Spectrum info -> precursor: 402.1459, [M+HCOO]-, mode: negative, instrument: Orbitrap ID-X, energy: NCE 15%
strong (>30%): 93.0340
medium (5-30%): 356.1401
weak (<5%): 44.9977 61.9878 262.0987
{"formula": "C22H19N3O2", "groups": "amide; benzene ring; pyridine; indole", "smiles": "CN(Cc1cc2ccccc2[nH]1)C(=O)c1cnccc1Oc1ccccc1"}
